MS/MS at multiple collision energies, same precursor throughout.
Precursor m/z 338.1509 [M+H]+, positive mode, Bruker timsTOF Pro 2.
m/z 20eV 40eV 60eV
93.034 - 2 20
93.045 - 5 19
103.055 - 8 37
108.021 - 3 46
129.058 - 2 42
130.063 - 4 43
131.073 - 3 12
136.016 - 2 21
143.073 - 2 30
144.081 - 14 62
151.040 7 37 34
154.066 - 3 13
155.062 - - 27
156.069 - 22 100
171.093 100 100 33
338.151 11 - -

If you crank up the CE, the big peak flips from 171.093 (C11H11N2+) to 156.069 (C10H8N2+).
What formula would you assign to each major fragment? 171.093 C11H11N2+; 156.069 C10H8N2+; 155.062 C10H7N2+; 154.066 C11H8N+; 151.040 C8H7O3+; 131.073 C9H9N+; 129.058 C9H7N+; 103.055 C8H7+
Chemical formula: C19H19N3O3
Any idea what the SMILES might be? COc1ccc(O)cc1C(=O)NC(C)c1ccccc1-n1cccn1
